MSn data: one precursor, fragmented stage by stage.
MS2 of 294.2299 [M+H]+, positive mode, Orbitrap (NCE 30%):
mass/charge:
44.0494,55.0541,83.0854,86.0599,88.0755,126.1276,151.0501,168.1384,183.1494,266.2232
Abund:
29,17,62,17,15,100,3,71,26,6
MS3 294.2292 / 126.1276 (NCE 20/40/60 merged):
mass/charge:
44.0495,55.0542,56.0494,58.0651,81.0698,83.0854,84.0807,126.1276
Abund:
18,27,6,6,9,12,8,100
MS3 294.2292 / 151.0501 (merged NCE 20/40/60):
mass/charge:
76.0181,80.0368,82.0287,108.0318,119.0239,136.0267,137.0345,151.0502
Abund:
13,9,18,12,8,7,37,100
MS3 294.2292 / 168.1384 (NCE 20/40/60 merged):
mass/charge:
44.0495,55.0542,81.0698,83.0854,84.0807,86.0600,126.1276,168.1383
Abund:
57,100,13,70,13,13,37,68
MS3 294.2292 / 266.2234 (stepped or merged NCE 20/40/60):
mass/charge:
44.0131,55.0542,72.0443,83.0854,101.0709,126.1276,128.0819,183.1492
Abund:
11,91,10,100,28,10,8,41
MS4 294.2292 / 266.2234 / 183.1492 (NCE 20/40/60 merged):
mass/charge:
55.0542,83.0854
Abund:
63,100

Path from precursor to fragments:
C15H28N5O+, minus C7H12N4O gives C8H16N+
C15H28N5O+, minus C10H23 gives C5H5N5O+
C15H28N5O+, minus C5H10N4 gives C10H18NO+
C15H28N5O+, minus N2 gives C15H28N3O+
{"formula": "C15H27N5O", "smiles": "CCN(C(=O)Cn1nnnc1C(C)(C)C)C1CCCCC1"}
